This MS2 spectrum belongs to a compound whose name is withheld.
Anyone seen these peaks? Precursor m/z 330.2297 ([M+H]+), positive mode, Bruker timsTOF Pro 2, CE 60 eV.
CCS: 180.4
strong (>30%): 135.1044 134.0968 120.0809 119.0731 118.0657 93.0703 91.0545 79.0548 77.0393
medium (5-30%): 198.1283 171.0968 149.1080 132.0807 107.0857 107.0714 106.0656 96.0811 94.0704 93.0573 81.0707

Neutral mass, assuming [M+H]+: 330.2297 - 1.0073 = 329.2224 Da.
Formula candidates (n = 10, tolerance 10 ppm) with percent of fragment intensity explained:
C15H28FN5O2 -0.8 ppm, 83%
C16H32N3O2P -2.4 ppm, 83%
C18H27N5O +2.6 ppm, 92%
C18H35NS2 +4.0 ppm, 35%
C15H31N5OS -7.6 ppm, 83%
Of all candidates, C18H27N5O explains the product ions best (+2.6 ppm, RDBE 8).
Here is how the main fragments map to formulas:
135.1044 C9H13N+, loss of C9H15N4O
134.0968 C9H12N+, loss of C9H16N4O
120.0809 C8H10N+, loss of C10H18N4O
119.0731 C8H9N+, loss of C10H19N4O
118.0657 C8H8N+, loss of C10H20N4O
93.0703 C7H9+, loss of C11H19N5O
91.0545 C7H7+, loss of C11H21N5O
79.0548 C6H7+, loss of C12H21N5O
77.0393 C6H5+, loss of C12H23N5O
Fragmentation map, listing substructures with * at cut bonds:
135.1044 *Cc1cccc(C(C)C)n1
134.0968 *Cc1cccc(C(C)C)n1
120.0809 *c1cccc(C(C)C)n1
119.0731 *c1cccc(C(C)C)n1
The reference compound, CC(C)c1cccc(CNC2CCCCC2n2cc(CO)nn2)n1, has the formula C18H27N5O.
